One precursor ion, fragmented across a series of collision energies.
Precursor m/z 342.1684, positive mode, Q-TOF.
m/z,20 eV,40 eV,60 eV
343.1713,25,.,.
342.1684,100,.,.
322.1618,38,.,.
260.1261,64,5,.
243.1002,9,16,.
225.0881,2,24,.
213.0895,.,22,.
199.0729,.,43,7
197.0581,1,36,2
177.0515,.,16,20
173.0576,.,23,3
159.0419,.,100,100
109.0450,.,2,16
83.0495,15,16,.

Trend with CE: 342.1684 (C18H23F3NO2+) dominant early, 159.0419 (C8H6F3+) dominant late.
Question: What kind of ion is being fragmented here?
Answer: [M+H]+
Question: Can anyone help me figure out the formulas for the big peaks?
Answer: 322.1618 C18H22F2NO2+; 260.1261 C13H17F3NO+; 243.1002 C13H14F3O+; 225.0881 C13H12F3+; 213.0895 C12H12F3+; 199.0729 C11H10F3+; 197.0581 C11H8F3+; 177.0515 C11H7F2+
Question: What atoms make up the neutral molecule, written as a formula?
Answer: C18H22F3NO2
Question: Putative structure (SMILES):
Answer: O=C(NCC1(c2cccc(C(F)(F)F)c2)CCOCC1)C1CCC1
